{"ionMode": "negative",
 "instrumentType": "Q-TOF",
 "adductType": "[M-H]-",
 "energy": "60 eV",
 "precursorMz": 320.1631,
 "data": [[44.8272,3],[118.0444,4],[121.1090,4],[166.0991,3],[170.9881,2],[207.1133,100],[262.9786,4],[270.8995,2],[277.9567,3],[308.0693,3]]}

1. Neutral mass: 321.1689
2. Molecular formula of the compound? C16H23N3O4
3. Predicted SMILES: C(C)(C)Cc1cc(C(=O)N2CCN(C)C(=O)C2CO)cc(O)n1
